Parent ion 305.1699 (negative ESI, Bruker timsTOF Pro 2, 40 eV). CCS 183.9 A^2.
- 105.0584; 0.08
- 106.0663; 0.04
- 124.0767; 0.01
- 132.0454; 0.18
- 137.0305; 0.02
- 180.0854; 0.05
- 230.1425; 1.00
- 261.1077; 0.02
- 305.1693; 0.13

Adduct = [M-H]-
Formula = C17H26N2OS
Groups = amide, secondary amine, thioether, benzene ring, piperidine
Smiles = C1CNCCC1CC(=O)Nc1cccc(CSC(C)C)c1
